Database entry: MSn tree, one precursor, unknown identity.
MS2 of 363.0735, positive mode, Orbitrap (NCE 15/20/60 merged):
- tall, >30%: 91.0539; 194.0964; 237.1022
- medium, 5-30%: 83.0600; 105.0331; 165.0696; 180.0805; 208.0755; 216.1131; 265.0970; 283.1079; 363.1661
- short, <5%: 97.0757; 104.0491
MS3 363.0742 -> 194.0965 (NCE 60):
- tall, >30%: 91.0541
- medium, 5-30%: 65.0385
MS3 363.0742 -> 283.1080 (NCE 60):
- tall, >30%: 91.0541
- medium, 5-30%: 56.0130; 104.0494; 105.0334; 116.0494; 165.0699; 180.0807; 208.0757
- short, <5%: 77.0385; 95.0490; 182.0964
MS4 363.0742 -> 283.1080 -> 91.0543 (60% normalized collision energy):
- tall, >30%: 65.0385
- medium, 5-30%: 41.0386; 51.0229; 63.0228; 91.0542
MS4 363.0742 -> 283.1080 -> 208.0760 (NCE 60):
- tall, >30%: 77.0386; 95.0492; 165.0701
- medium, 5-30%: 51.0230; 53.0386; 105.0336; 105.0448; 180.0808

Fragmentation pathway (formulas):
C16H16N2O6P+ -(C2H4NO6P)-> C14H12N+
C16H16N2O6P+ -(HO3P)-> C16H15N2O3+ -(C9H8N2O3)-> C7H7+
C16H16N2O6P+ -(HO3P)-> C16H15N2O3+ -(C2H5NO2)-> C14H10NO+
What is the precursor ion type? [M+H]+. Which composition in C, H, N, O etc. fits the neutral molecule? C16H15N2O6P. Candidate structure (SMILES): O=C1NC(c2ccccc2)(c2ccccc2)C(=O)N1COP(=O)(O)O. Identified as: Fosphenytoin.
